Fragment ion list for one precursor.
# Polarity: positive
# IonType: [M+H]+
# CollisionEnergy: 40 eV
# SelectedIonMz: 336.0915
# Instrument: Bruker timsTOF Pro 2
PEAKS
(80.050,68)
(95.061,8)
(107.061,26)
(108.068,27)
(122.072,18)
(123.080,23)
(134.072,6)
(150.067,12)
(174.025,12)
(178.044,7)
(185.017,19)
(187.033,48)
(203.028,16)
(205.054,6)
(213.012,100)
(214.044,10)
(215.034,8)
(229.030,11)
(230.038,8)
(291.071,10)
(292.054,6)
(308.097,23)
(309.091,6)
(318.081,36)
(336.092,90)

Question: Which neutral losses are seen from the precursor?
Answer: H2O (water) to 318.081
Question: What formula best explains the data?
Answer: C17H13N5OS
Question: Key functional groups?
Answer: benzene ring; pyrimidine
Question: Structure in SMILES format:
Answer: Cc1cc(Cn2cnc3c(-c4ccccc4)nsc3c2=O)ncn1
Question: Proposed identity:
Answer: 6-[(6-methylpyrimidin-4-yl)methyl]-3-phenyl-6H,7H-[1,2]thiazolo[4,5-d]pyrimidin-7-one
